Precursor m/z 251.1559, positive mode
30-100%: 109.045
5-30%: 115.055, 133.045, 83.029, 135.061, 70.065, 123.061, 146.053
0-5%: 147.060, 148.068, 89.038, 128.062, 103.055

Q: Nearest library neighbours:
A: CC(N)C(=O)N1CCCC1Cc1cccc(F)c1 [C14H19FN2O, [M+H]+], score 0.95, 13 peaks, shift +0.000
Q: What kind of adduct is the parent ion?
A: [M+H]+
Q: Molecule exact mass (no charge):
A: 250.1481
Q: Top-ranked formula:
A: C14H19FN2O
Q: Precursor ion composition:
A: C14H20FN2O+
Q: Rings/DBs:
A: 6
Q: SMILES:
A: NCCC(=O)N1CCCC1Cc1cccc(F)c1
Q: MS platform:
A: Bruker timsTOF Pro 2
Q: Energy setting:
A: 60 eV
Q: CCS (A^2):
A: 155.3
